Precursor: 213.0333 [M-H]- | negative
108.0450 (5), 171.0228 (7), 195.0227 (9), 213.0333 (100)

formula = C8H10N2O3S
smiles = S(=O)(=O)(NC(C)=O)c1ccc(N)cc1
name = sulfacetamide
instrument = Orbitrap ID-X
collision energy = NCE 20%
